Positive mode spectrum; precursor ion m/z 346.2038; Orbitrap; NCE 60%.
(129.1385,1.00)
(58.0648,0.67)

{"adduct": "[M+H]+", "candidate_formulas": "C18H24FN5O (+0.1 ppm), C18H32FNS2 (+1.5 ppm), C17H31NO4S (-2.5 ppm), C17H28FNO5 (+4.0 ppm); 13 CHNOPSFCl formulas within 5 ppm", "formula": "C18H24FN5O", "smiles": "CCN1CCCN(C(=O)Nc2cnn(-c3ccccc3F)c2C)CC1"}
